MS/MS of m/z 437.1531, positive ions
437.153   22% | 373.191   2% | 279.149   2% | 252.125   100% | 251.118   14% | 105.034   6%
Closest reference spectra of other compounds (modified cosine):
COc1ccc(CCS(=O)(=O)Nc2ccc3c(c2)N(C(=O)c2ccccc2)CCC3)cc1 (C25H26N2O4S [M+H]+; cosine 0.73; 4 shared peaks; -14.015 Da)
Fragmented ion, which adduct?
[M+H]+
Which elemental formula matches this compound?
C24H24N2O4S
Give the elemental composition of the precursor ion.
C24H25N2O4S+
Indicative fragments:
105.034 = benzoyl
Any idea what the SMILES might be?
O=C(c1ccccc1)N1CCCc2cc(NS(=O)(=O)CCOc3ccccc3)ccc21
Instrument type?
Orbitrap ID-X
Which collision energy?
NCE 20%
